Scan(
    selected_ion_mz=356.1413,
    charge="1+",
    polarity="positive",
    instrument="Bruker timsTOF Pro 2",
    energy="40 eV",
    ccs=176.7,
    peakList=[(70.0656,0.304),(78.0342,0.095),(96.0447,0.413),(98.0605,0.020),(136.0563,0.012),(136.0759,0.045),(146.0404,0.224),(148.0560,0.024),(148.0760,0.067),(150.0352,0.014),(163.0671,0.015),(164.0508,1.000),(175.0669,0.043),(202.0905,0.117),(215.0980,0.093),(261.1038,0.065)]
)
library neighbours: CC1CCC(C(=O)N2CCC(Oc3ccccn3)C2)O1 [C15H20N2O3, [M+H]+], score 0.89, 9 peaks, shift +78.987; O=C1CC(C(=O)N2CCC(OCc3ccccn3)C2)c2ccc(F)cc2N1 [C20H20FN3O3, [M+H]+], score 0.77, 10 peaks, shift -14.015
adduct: [M+H]+
formula: C19H18FN3O3
precursor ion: C19H19FN3O3+
diagnostic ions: 70.0656 = pyrrolinium (proline/pyrrolidine immonium)
groups: amide, lactam, benzene ring, pyridine, pyrrolidine, aryl fluoride
name: 7-fluoro-4-[3-(pyridin-2-yloxy)pyrrolidine-1-carbonyl]-1,2,3,4-tetrahydroquinolin-2-one
smiles: O=C1CC(C(=O)N2CCC(Oc3ccccn3)C2)c2ccc(F)cc2N1
